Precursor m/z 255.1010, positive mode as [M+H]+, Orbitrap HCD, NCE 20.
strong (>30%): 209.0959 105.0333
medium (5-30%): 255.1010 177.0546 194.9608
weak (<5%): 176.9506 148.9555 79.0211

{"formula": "C16H14O3", "diagnostic_ions": "105.0333 = benzoyl", "class": "Benzene and substituted derivatives / Benzophenones", "smiles": "CC(C(=O)O)c1cccc(C(=O)c2ccccc2)c1"}
